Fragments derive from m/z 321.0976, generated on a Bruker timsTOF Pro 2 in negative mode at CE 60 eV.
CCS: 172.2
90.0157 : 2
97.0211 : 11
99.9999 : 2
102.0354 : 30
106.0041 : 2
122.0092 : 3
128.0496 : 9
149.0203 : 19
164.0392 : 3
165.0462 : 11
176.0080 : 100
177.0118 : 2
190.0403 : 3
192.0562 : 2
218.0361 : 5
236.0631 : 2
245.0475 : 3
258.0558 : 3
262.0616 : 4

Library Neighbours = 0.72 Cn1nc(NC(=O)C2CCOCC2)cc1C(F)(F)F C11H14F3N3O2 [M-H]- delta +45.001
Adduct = [M-H]-
Formula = C15H13F3N4O
Precursor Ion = C15H12F3N4O-
Groups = amide, nitrile, benzene ring, pyrazole, trifluoromethyl
Smiles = Cn1ncc(NC(=O)CCc2ccc(C#N)cc2)c1C(F)(F)F
